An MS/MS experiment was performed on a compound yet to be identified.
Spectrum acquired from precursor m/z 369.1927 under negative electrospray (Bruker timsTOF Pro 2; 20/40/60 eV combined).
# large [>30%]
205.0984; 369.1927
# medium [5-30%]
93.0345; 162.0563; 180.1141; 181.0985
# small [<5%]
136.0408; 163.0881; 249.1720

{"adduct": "[M-H]-", "formula": "C20H26N4O3", "name": "1-[4-(2-hydroxybenzoyl)piperazin-1-yl]-3-(1,3,5-trimethyl-1H-pyrazol-4-yl)propan-1-one", "smiles": "Cc1nn(C)c(C)c1CCC(=O)N1CCN(C(=O)c2ccccc2O)CC1"}
